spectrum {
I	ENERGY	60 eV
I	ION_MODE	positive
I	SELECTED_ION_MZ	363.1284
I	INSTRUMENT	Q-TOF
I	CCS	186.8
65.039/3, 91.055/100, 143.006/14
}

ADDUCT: [M+H]+
NEUTRAL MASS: 362.1197
FORMULA: C19H20ClFN2O2
FRAGMENTS: 143.006 C7H5ClF+
RDBE: 10
SMILES: O=C(NCc1c(F)cccc1Cl)C1(O)CCN(Cc2ccccc2)C1
